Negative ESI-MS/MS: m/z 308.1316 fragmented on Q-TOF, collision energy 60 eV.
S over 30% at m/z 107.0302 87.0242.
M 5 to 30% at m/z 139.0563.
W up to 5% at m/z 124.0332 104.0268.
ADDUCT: [M-H]-
FORMULA: C16H20FNO4
PRECURSOR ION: C16H19FNO4-
SMILES: COCc1cc(C(=O)NC2CCC(C(=O)O)CC2)ccc1F
